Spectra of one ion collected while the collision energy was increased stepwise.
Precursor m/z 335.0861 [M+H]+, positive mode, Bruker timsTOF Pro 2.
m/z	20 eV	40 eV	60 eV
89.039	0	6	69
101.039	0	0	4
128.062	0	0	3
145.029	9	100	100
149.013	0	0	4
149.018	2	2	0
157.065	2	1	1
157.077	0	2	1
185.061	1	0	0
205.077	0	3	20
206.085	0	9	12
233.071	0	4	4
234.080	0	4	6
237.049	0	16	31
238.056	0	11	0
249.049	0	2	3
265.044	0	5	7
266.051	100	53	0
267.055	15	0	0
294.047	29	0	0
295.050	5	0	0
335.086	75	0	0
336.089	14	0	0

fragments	294.047 C16H10N2O2S+; 266.051 C15H10N2OS+; 89.039 C7H5+
formula	C19H14N2O2S
smiles	C=CCOc1ccccc1C=c1sc2nc3ccccc3n2c1=O
